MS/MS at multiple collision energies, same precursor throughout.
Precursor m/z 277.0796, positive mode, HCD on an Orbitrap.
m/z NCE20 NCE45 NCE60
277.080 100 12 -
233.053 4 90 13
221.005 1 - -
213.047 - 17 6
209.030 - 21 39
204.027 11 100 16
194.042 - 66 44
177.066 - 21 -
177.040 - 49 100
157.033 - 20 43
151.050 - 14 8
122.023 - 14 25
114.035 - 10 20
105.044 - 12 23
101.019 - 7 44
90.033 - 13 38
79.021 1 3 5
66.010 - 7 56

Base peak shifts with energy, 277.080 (C11H12F3N2O3+) first, then 177.040 (C7H6F3NO+) at the top of the ramp.
adduct	[M+H]+
formula	C11H11F3N2O3
smiles	O=C(c1ccnc(OCC(F)(F)F)c1)N1CC(O)C1
